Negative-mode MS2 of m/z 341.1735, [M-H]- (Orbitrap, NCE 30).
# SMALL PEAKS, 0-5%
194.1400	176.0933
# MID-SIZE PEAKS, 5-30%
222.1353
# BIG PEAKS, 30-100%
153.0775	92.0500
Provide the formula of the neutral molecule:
C17H22N6O2
Exercise: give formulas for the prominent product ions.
222.1353 C10H16N5O-, 92.0500 C6H6N-
Give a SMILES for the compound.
CN(C)c1nc(N2CCOCC2)ncc1NC(=O)Nc1ccccc1
